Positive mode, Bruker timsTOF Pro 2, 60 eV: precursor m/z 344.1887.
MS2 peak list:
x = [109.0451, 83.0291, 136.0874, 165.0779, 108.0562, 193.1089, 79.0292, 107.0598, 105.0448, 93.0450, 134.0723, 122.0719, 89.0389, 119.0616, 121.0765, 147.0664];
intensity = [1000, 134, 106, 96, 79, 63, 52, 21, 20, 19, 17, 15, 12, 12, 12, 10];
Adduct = [M+H]+
Formula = C18H22FN5O
Smiles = CNC(=O)c1ccc(N2CCCN(Cc3ccccc3F)CC2)nn1
